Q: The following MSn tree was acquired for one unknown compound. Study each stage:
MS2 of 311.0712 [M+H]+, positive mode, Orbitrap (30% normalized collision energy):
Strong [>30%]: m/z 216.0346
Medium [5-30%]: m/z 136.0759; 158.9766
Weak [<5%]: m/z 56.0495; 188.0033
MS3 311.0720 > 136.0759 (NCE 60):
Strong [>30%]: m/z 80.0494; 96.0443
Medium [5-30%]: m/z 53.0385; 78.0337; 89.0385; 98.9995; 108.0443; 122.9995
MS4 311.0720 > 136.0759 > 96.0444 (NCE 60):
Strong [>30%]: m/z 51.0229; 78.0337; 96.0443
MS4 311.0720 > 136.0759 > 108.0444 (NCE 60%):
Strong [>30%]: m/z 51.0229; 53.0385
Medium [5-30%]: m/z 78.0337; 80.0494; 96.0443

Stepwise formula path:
C15H17Cl2N2O+ -(C7H7Cl2N)-> C8H10NO+ -(C3H4)-> C5H6NO+
C15H17Cl2N2O+ -(C7H7Cl2N)-> C8H10NO+ -(C2H4)-> C6H6NO+
Neutral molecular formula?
C15H16Cl2N2O
Deduced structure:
n1ccccc1OCCCNCc1cccc(Cl)c1Cl
Exam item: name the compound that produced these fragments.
N-(2,3-dichlorobenzyl)-3-(pyridin-2-yloxy)propan-1-amine
